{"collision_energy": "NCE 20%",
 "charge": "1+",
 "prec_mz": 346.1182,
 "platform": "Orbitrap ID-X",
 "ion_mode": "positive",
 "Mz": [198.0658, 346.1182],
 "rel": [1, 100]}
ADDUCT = [M+H]+
FORMULA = C20H15N3O3
SMILES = c1cnc2nc(-c3ccc(NCc4ccc5c(c4)OCO5)cc3)oc2c1
